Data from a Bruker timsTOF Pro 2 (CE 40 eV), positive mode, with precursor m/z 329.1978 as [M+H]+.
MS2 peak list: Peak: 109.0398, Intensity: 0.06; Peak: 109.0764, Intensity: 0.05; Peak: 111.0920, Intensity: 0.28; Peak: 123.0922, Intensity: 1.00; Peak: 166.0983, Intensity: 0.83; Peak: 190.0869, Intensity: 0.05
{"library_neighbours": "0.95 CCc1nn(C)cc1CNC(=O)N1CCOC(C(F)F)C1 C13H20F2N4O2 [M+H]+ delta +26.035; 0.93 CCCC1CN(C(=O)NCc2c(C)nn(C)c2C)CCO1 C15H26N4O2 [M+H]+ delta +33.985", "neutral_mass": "328.1899", "candidate_formulas": "C9H26FN8O2P (+1.5 ppm), C18H24N4O2 (+1.8 ppm), C16H23F3N4 (+9.3 ppm); 29 CHNOPSFCl formulas within 10 ppm", "formula": "C18H24N4O2", "groups": "urea; benzene ring; morpholine; pyrazole", "smiles": "Cc1nn(C)c(C)c1CNC(=O)N1CCOC(c2ccccc2)C1"}
